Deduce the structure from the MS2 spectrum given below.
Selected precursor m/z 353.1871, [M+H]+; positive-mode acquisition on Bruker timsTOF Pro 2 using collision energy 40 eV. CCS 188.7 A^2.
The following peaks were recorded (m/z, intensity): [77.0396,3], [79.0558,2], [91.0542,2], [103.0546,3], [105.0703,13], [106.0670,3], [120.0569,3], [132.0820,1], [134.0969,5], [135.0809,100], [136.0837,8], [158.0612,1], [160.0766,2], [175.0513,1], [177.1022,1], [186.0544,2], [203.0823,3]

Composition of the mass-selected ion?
C21H25N2O3+
Identify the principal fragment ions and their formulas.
135.0809 C9H11O+, 134.0969 C9H12N+, 105.0703 C8H9+
Fragment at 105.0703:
C8H9+
What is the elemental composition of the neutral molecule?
C21H24N2O3
Please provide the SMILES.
COc1ccc(C(C)CC(=O)N2CCCc3c(C(N)=O)cccc32)cc1
